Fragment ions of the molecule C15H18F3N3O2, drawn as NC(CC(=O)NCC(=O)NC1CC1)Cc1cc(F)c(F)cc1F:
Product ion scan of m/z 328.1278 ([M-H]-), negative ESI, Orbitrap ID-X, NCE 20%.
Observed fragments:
+++ over 30%: m/z 113.072 [C5H9N2O-]; 139.051 [C6H7N2O2-]; 145.026 [C7H4F3-]; 155.082 [C7H11N2O2-]; 171.042 [C9H6F3-]; 182.093 [C8H12N3O2-]; 328.127 [C15H17F3N3O2-]
++ 5 to 30%: m/z 41.998 [CNO-]; 151.036 [C9H5F2-]; 152.031 [C8H4F2N-]; 225.084 [C11H11F2N2O-]; 249.083; 265.078 [C13H11F2N2O2-]; 265.115 [C14H15F2N2O-]; 291.094 [C15H13F2N2O2-]; 308.121 [C15H16F2N3O2-]
